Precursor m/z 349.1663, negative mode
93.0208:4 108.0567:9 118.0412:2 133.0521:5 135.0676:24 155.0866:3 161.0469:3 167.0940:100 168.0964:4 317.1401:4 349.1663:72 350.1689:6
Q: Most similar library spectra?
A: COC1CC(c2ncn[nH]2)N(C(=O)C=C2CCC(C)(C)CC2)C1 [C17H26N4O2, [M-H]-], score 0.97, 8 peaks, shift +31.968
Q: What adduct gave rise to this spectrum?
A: [M-H]-
Q: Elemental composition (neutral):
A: C20H22N4O2
Q: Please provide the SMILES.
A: COC1CC(c2ncn[nH]2)N(C(=O)C(C)c2ccc3ccccc3c2)C1
Q: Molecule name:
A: 1-[(2S,4R)-4-methoxy-2-(1H-1,2,4-triazol-5-yl)pyrrolidin-1-yl]-2-(naphthalen-2-yl)propan-1-one
Q: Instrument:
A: Bruker timsTOF Pro 2
Q: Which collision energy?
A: 20/40/60 eV combined
Q: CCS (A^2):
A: 192.9
